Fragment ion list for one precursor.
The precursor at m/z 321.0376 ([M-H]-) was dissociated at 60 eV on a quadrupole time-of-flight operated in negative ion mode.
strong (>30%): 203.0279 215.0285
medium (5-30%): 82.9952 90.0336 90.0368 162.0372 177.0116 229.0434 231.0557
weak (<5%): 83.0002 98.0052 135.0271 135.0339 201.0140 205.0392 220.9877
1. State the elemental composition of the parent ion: C14H13N2O3S2-
2. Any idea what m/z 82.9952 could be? C4H3S-
3. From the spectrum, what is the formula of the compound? C14H14N2O3S2
4. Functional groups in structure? lactone; thioether; thiophene; pyrimidine
5. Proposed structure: C1CCCc2sc3nc(SC4CCOC4=O)[nH]c(=O)c3c21
